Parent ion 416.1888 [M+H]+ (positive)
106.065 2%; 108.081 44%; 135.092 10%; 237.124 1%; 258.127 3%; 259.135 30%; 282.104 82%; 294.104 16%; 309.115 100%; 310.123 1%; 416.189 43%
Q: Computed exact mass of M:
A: 415.1815
Q: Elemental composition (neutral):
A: C26H26ClN3
Q: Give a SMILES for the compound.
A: Cc1cncc(CN2CCC(=C3c4ccc(Cl)cc4CCc4cccnc43)CC2)c1
Q: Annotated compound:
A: Rupatadine
Q: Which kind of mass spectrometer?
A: Orbitrap ID-X
Q: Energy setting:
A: NCE 20%
